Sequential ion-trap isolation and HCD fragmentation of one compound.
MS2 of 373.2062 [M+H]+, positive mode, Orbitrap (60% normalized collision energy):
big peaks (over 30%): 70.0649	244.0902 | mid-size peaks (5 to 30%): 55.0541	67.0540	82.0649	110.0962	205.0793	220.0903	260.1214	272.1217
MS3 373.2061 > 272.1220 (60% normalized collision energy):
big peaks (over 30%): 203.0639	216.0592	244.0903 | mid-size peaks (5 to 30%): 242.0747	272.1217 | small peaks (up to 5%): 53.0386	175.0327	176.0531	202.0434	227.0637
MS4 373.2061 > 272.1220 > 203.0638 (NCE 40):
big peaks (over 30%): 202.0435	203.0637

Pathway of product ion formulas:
C20H29N4OS+ -(C5H11NO)-> C15H18N3S+ -(C4H7N)-> C11H11N2S+
1. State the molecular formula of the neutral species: C20H28N4OS
2. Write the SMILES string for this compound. c1(C)nc(NC2CCN(C3CCOCC3)C2)c2c3c(sc2n1)CCCC3
